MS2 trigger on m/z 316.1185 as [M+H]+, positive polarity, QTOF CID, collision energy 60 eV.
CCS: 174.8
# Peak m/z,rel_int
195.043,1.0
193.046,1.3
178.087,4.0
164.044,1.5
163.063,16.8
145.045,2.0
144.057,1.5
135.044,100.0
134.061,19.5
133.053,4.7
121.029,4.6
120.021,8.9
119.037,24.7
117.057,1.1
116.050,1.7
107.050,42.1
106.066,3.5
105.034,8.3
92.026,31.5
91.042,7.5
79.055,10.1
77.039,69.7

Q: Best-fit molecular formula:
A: C17H17NO5
Q: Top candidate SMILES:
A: O1COc2cc(OCCNC(=O)c3ccccc3OC)ccc21
